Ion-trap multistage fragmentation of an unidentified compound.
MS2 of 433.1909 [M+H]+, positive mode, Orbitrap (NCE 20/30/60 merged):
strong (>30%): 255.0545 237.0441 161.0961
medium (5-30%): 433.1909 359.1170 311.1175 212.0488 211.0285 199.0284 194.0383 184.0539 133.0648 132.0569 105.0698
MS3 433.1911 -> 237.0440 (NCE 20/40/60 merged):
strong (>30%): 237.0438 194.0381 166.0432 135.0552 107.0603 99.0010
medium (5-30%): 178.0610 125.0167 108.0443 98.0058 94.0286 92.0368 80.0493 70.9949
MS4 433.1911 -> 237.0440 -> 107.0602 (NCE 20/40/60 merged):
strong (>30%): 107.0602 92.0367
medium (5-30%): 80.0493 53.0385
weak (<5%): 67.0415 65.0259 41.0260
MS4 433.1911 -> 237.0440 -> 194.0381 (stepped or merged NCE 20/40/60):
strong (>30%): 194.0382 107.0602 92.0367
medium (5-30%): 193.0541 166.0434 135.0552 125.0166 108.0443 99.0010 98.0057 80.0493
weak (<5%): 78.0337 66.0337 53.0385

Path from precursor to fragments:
C21H29N4O4S+ -(C12H20O2)-> C9H9N4O2S+ -(CHNO)-> C8H8N3OS+
FORMULA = C21H28N4O4S
SMILES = CCc1ccc(OCC(O)Cn2c(SC(C)CC)nc3c2c(=O)[nH]c(=O)n3C)cc1
